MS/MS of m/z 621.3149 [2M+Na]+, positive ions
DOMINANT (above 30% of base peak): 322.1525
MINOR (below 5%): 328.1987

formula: C17H21N3O2
fragments: 322.1525 C17H21N3NaO2+
instrument: Bruker timsTOF Pro 2
collision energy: stepped 20/40/60 eV
ccs: 255.1
